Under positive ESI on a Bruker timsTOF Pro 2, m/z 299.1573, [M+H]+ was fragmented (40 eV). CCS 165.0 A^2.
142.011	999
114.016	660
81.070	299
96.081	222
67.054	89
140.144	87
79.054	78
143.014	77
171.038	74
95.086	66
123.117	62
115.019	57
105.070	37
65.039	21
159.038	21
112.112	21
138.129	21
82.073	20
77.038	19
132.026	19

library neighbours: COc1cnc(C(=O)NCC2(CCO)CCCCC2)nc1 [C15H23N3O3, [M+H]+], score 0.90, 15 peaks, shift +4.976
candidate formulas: C15H20F2N2O2 (+2.5 ppm), C8H23N6O4P (-6.1 ppm), C12H24F2N2O2S (-8.8 ppm); 25 CHNOPSFCl formulas within 10 ppm
formula: C15H20F2N2O2
fragments: 142.011 C6H2F2NO+, 114.016 C5H2F2N+, 81.070 C6H9+
smiles: CC(C)CC1(CO)CCCN1C(=O)c1ncc(F)cc1F
